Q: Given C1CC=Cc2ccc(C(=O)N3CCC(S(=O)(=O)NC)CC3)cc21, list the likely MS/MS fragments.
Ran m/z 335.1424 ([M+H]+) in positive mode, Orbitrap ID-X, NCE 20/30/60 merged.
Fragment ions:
m/z 157.0648 (100) <C11H9O+>; m/z 128.0621 (20) <C10H8+>; m/z 147.0806 (11); m/z 129.0699 (7) <C10H9+>; m/z 335.1428 (5) <C17H23N2O3S+>; m/z 145.0650 (4) <C10H9O+>; m/z 155.0607 (2)
